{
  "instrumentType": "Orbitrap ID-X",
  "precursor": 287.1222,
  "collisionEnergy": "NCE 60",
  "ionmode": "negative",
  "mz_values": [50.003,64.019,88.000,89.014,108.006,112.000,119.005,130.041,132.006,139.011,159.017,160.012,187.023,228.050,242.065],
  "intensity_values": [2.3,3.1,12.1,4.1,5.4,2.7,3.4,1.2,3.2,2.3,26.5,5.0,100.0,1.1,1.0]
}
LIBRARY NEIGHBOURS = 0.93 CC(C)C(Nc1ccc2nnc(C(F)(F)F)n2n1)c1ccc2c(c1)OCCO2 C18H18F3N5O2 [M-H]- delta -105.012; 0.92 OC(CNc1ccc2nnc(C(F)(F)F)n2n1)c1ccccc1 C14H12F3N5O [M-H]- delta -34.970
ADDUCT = [M-H]-
FORMULA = C11H15F3N6
FRAGMENTS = 187.023 C6H2F3N4-
SMILES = CCN(C)CCNc1ccc2nnc(C(F)(F)F)n2n1
